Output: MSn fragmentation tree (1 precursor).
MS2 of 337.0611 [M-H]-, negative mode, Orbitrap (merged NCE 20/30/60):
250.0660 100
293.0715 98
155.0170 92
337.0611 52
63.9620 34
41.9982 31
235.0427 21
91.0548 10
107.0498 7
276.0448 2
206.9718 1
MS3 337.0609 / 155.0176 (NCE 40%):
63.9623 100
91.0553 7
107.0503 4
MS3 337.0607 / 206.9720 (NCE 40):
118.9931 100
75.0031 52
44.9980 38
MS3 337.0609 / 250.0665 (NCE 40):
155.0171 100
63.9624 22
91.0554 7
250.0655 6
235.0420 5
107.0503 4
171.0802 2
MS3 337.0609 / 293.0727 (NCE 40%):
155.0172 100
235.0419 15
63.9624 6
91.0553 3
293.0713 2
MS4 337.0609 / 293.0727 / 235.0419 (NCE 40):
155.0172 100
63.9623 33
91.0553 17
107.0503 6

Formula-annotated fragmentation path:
C13H13N4O5S-, minus C6H6N4O3 gives C7H7O2S-
C13H13N4O5S-, minus C2HNO3 gives C11H12N3O2S-
C13H13N4O5S-, minus CO2 gives C12H13N4O3S-, minus C2H4NO gives C10H9N3O2S-
{"formula": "C13H14N4O5S", "smiles": "Cc1cc(S(=O)(=O)Nc2cnn(CC(N)=O)c2)ccc1C(=O)O"}
